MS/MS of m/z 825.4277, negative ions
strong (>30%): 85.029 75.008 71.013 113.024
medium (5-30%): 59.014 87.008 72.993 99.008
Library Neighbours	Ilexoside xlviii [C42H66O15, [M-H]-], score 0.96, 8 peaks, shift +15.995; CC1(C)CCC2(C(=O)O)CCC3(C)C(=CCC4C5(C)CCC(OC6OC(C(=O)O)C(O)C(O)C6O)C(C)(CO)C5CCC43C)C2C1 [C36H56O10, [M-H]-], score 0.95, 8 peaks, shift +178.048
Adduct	[M-H]-
Formula	C42H66O16
Smiles	O(C(=O)C12CCC(C)(C)CC1C1=CCC3C4(C)CCC(OC5OC(C(=O)O)C(O)C(O)C5O)C(CO)(CO)C4CCC3(C)C1(C)CC2)C1OC(CO)C(O)C(O)C1O
Instrument	Orbitrap ID-X
Collision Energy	NCE 60
